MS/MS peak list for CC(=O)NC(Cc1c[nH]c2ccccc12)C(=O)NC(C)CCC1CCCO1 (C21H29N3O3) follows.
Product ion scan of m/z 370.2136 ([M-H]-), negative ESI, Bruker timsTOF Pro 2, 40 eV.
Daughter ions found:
(73.042,0.10)
(99.057,0.05) = C4H7N2O-
(115.051,0.08) = C4H7N2O2-
(169.135,0.59) = C9H17N2O-
(181.135,0.15) = C10H17N2O-
(199.146,1.00) = C10H19N2O2-
(241.157,0.19) = C12H21N2O3-
(311.176,0.06) = C19H23N2O2-
